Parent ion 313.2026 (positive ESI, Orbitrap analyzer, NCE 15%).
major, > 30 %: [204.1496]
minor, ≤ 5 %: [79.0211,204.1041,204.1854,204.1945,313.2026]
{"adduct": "[M+H]+", "formula": "C18H24N4O", "precursor_ion": "C18H25N4O+", "rdbe": "9", "smiles": "c1c(OCC2CCN(c3ncnc(C)c3C)CC2)ccnc1C"}
